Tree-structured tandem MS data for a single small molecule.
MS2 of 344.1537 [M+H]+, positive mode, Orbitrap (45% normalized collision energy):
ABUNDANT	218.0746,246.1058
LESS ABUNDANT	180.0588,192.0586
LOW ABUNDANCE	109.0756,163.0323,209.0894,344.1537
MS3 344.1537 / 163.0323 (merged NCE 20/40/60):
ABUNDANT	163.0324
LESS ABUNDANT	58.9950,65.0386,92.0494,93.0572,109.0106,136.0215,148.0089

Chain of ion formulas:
C17H22N5OS+, minus C9H15N3O gives C8H7N2S+
Q: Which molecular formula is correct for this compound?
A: C17H21N5OS
Q: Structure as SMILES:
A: CCc1nc(C2CCCCN2c2ncnc3sc(C)c(C)c23)no1
